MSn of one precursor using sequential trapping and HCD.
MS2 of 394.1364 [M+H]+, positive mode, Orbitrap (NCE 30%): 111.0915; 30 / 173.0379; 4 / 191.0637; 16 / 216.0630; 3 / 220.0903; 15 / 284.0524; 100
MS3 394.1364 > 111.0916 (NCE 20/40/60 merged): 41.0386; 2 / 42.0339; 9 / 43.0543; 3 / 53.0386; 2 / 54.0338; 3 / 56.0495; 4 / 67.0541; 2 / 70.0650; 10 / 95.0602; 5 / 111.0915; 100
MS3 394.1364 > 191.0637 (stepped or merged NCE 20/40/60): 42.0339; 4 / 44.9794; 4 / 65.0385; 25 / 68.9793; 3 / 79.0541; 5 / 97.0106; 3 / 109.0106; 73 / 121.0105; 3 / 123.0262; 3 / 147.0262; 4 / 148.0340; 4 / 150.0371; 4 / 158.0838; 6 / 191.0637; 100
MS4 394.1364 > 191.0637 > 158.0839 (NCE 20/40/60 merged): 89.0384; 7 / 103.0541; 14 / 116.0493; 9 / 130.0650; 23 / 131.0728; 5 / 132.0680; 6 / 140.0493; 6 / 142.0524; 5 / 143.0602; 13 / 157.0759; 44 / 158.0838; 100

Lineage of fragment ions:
C17H24N5O2S2+ -(C11H13N3O2S2)-> C6H11N2+
C17H24N5O2S2+ -(C7H13N3O2S)-> C10H11N2S+ -(HS)-> C10H10N2+
What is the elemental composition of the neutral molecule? C17H23N5O2S2. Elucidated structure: Cc1nn(CCNS(=O)(=O)c2c(C)nn(C)c2C)c(C)c1-c1ccsc1.
